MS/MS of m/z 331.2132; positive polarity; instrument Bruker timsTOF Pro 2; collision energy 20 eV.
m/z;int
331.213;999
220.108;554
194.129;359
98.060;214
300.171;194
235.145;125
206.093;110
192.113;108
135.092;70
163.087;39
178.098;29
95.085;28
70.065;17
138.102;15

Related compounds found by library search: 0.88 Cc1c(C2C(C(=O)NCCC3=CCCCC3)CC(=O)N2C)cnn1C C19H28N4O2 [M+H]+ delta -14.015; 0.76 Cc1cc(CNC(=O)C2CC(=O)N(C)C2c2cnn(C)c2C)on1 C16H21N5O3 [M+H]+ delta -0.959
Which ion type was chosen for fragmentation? [M+H]+
Which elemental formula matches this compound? C18H26N4O2
Annotation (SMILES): Cc1c(C2C(C(=O)NCC3=CCCCC3)CC(=O)N2C)cnn1C
